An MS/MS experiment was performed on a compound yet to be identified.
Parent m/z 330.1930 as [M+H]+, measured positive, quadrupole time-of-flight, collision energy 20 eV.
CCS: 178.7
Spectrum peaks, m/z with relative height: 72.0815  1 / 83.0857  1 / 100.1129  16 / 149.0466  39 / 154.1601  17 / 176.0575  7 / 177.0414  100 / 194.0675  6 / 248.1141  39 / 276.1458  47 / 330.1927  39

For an [M+H]+ ion, the uncharged species has mass 330.1930 - 1.0073 = 329.1857 Da.
Formula: C17H23N5O2, +1.7 ppm, RDBE 9 (one of 26 candidates at 10 ppm).
Formulas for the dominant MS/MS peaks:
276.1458 C13H18N5O2+, loss of C4H6
248.1141 C11H14N5O2+, loss of C6H10
177.0414 C7H5N4O2+, loss of C10H19N
176.0575 C7H6N5O+, loss of C10H18O
154.1601 C10H20N+, loss of C7H4N4O2
149.0466 C6H5N4O+, loss of C11H19NO
100.1129 C6H14N+, loss of C11H10N4O2
Give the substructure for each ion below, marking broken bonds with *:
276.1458 *N(C(=O)Cn1ncn2nccc2c1=O)C1CCCCC1
248.1141 *N(CC1CC1)C(=O)Cn1ncn2nccc2c1=O
177.0414 *C(=O)Cn1ncn2nccc2c1=O
154.1601 *N(CC1CC1)C1CCCCC1
Hit: N-cyclohexyl-N-(cyclopropylmethyl)-2-{4-oxo-4H,5H-pyrazolo[1,5-d][1,2,4]triazin-5-yl}acetamide, C17H23N5O2, O=C(Cn1ncn2nccc2c1=O)N(CC1CC1)C1CCCCC1
